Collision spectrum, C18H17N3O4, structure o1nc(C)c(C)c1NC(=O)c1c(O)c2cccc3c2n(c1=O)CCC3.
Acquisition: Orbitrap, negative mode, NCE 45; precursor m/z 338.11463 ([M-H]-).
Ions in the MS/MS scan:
| ProductMz | Abund (%) |
| ---: | ---: |
| 41.99821 | 16 |
| 111.05627 | 30 |
| 200.07187 | 100 |
| 225.06714 | 22 |
